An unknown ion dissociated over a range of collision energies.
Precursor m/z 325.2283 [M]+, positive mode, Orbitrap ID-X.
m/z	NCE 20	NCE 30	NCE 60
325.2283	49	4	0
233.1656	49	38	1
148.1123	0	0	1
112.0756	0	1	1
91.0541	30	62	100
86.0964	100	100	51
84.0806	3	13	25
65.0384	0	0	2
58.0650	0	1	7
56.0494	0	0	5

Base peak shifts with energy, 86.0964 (C5H12N+) first, then 91.0541 (C7H7+) at the top of the ramp.
1. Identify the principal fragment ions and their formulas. 233.1656 C14H21N2O+, 91.0541 C7H7+, 86.0964 C5H12N+, 84.0806 C5H10N+
2. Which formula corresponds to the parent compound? C21H29N2O+
3. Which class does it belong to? Amino acids, peptides, and analogues
4. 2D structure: CC[N+](CC)(CC(=O)Nc1c(C)cccc1C)Cc1ccccc1
5. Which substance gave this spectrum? Denatonium
